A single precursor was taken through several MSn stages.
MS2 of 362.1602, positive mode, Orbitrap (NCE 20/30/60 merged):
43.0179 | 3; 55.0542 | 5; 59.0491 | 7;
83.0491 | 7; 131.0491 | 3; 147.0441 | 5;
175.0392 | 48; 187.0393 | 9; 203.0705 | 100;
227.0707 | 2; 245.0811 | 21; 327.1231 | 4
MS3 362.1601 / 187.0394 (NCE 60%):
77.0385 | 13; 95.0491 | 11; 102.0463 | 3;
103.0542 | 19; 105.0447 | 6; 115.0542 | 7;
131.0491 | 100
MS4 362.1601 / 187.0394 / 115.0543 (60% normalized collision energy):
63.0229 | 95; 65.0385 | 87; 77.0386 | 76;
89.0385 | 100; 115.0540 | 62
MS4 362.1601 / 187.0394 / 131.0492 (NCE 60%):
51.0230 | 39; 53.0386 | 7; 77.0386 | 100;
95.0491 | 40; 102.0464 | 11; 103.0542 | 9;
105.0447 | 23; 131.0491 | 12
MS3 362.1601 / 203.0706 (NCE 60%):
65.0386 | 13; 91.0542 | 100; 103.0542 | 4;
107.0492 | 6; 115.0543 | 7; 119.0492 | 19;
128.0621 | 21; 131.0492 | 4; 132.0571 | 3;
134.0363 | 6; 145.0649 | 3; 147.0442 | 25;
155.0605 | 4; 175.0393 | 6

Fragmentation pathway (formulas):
C19H24NO6+, minus C8H17NO3 gives C11H7O3+, minus C2O3 gives C9H7+
C19H24NO6+, minus C8H17NO3 gives C11H7O3+, minus C2O2 gives C9H7O+
C19H24NO6+, minus C7H13NO3 gives C12H11O3+
ADDUCT: [M+NH4]+
FORMULA: C19H20O6
CLASS: Coumarins and derivatives / Pyranocoumarins
NP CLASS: Shikimates and Phenylpropanoids / Coumarins / Pyranocoumarins
NAME: Qianhucoumarin A
SMILES: CC=C(C)C(=O)OC1c2c(ccc3ccc(=O)oc23)OC(C)(C)C1O
